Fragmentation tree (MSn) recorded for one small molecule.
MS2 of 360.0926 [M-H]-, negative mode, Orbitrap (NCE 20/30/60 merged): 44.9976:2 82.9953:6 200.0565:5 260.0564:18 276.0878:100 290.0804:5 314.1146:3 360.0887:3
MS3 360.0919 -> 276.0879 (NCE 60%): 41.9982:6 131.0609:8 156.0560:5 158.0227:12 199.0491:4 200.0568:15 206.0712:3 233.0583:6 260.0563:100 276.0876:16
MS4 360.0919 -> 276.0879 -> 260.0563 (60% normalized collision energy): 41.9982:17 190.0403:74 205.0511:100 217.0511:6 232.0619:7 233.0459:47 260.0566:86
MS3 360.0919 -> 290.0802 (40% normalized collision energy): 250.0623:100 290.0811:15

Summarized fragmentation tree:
C19H14N5OS- -(C4H4S)-> C15H10N5O- -(CH4)-> C14H6N5O-
FORMULA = C19H15N5OS
SMILES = Cc1nn(-c2ccccc2)c2nc3c(cc12)C(=O)NC(c1cccs1)N3
